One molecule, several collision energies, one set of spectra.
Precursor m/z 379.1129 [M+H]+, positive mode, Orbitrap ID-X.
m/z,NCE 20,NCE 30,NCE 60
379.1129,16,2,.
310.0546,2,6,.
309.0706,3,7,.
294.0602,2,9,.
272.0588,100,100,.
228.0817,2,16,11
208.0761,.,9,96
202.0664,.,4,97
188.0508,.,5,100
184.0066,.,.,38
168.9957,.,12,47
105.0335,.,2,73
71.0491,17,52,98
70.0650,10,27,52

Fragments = 228.0817 C14H11FNO+, 208.0761 C14H10NO+, 184.0066 C7H6NO3S+, 168.9957 C7H5O3S+, 105.0335 C7H5O+, 71.0491 C4H7O+, 70.0650 C4H8N+
Formula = C18H19FN2O4S
Smiles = Cc1cc(NC(=O)c2cccc(S(=O)(=O)NC3CCOC3)c2)ccc1F
